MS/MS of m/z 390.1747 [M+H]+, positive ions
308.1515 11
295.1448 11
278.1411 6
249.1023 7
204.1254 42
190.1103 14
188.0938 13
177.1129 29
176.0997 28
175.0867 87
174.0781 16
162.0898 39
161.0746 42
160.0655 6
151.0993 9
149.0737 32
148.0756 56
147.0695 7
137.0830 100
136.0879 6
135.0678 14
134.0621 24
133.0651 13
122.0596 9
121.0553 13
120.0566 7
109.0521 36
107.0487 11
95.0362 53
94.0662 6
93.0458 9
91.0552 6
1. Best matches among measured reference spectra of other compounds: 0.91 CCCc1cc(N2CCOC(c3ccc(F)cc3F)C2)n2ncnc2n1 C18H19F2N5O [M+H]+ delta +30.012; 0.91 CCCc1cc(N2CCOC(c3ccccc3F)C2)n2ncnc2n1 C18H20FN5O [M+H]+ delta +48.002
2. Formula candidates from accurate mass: C16H30F3NO2S2 (+1.1 ppm), C19H21F2N5O2 (+2.8 ppm), C16H25ClF5N3 (+4.4 ppm), C14H19F4N9 (-6.5 ppm); 88 CHNOPSFCl formulas within 10 ppm
3. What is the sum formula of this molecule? C19H21F2N5O2
4. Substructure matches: benzene ring, morpholine, pyrimidine
5. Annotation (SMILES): CCCc1cc(N2CCOC(c3cccc(OC(F)F)c3)C2)n2ncnc2n1
6. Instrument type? Bruker timsTOF Pro 2
7. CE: 60 eV
8. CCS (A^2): 187.5
